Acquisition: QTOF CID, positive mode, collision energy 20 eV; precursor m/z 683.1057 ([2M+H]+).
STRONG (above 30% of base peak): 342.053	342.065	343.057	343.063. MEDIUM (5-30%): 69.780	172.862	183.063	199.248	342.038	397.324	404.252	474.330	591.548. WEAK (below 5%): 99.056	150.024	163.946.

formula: C13H15N3O4S2
precursor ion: C26H31N6O8S4+
smiles: CCc1nnc(NS(=O)(=O)c2ccc(C)c(C(=O)OC)c2)s1
name: methyl 5-[(5-ethyl-1,3,4-thiadiazol-2-yl)sulfamoyl]-2-methylbenzoate
